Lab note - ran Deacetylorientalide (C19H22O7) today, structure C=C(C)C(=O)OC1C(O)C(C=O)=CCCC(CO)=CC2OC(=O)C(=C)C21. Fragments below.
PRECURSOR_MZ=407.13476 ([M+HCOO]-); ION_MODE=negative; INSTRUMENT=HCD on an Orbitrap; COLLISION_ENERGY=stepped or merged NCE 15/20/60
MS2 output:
44.99789:999[CHO2-] 85.02928:234[C4H5O2-] 93.03438:41 95.05002:60 107.05006:27 151.03980:33 157.06573:33 183.08119:110 185.09678:108[C13H13O-] 201.09155:354[C13H13O2-] 213.09159:32[C14H13O2-] 231.10171:90[C14H15O3-] 245.08078:85[C14H13O4-] 275.09120:821[C15H15O5-] 361.12707:80[C19H21O7-] 407.13274:111
